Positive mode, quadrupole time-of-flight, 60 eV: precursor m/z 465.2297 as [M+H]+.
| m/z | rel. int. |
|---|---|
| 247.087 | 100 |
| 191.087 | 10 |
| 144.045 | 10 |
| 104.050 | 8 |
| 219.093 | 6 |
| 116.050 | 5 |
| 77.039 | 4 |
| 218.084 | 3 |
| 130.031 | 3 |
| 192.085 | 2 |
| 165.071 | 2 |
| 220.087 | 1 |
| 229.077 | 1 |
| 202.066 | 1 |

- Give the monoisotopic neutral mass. 464.2212
- Peak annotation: 247.087 C16H11N2O+, 144.045 C9H6NO+, 104.050 C7H6N+
- Assign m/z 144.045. C9H6NO+
- Characteristic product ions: 77.039 = phenyl
- Chemical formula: C29H28N4O2
- Please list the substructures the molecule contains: amide; benzene ring; piperidine; pyrazole
- Structure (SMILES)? O=C(NCc1ccccc1)C1CCN(C(=O)c2cn(-c3ccccc3)nc2-c2ccccc2)CC1
